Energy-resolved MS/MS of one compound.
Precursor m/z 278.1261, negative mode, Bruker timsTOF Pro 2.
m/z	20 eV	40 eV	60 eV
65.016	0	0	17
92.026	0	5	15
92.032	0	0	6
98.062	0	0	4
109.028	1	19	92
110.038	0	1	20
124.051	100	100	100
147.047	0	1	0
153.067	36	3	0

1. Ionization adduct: [M-H]-
2. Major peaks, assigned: 153.067 C7H9N2O2-, 124.051 C5H6N3O-, 110.038 C4H4N3O-, 109.028 C6H5O2-, 92.026 C4H2N3-, 65.016 C3HN2-
3. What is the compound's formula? C12H17N5O3
4. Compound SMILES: COc1nccc(NC(=O)NC2CCCCNC2=O)n1
